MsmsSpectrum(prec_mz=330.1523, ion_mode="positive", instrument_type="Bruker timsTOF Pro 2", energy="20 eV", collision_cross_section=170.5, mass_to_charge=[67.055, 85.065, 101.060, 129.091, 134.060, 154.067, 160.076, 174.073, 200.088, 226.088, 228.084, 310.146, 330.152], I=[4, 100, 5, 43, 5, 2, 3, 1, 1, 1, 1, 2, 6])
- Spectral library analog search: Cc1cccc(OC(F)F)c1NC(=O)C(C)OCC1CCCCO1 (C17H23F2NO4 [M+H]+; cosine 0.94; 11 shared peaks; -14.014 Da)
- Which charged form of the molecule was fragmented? [M+H]+
- Possible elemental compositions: C19H23NO2S (+0.2 ppm), C16H21F2NO4 (+3.5 ppm), C13H26Cl2FN3O (+4.0 ppm); 43 CHNOPSFCl formulas within 10 ppm
- What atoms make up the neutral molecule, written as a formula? C16H21F2NO4
- Does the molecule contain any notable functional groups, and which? amide; benzene ring
- SMILES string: Cc1cccc(OC(F)F)c1NC(=O)C(C)OCC1CCCO1
